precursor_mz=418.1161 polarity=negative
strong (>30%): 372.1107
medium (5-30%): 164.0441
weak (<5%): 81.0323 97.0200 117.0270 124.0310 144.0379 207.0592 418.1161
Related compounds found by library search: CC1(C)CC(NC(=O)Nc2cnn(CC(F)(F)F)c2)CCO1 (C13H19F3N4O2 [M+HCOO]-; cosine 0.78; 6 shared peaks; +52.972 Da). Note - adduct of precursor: [M+HCOO]-. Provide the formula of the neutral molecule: C15H18F3N5OS. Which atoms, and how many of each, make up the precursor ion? C16H19F3N5O3S-. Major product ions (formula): 372.1107 C15H17F3N5OS-, 164.0441 C5H5F3N3-. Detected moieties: tertiary amine, urea, thiophene, pyrazole, trifluoromethyl. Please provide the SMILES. O=C(NCCN1CCc2sccc2C1)Nc1cnn(CC(F)(F)F)c1. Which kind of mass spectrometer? Bruker timsTOF Pro 2. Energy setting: stepped 20/40/60 eV. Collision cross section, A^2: 199.0.
